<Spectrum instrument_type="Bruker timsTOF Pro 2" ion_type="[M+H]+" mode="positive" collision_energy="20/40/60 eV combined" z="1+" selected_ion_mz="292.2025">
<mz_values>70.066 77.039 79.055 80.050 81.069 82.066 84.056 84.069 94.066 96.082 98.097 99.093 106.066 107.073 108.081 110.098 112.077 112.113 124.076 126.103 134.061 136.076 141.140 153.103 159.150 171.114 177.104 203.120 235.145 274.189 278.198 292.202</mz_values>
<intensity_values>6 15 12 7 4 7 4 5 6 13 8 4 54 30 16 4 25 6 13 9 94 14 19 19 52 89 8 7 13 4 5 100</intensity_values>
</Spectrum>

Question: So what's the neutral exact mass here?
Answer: 291.1947
Question: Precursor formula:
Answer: C16H26N3O2+
Question: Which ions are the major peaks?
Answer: 171.114 C8H15N2O2+, 134.061 C8H8NO+, 106.066 C7H8N+
Question: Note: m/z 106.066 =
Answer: C7H8N+
Question: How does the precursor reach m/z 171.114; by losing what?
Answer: C8H11N
Question: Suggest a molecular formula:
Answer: C16H25N3O2
Question: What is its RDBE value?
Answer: 6
Question: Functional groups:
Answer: amide, alcohol, tertiary amine, pyridine, piperazine
Question: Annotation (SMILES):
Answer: CCC(O)CN1CCN(C(=O)Cc2ccc(C)nc2)CC1
Question: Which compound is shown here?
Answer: 1-[4-(2-hydroxybutyl)piperazin-1-yl]-2-(6-methylpyridin-3-yl)ethan-1-one
